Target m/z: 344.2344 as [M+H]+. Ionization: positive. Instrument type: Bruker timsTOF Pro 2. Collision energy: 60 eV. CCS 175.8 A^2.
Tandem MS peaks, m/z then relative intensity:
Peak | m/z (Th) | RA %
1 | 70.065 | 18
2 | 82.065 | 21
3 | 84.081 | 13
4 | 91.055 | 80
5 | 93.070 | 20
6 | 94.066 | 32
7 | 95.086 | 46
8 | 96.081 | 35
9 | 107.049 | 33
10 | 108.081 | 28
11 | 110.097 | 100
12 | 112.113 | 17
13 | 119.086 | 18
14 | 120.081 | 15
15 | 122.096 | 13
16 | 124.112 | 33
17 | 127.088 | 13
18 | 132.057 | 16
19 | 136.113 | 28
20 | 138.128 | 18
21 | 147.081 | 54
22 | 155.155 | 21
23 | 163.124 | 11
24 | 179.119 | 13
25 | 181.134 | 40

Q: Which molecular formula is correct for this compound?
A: C20H29N3O2
Q: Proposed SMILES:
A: CN1CCC2C(CCCN2C(=O)NCC2CCOc3ccccc32)C1
Q: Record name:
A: N-[(3,4-dihydro-2H-1-benzopyran-4-yl)methyl]-6-methyl-decahydro-1,6-naphthyridine-1-carboxamide
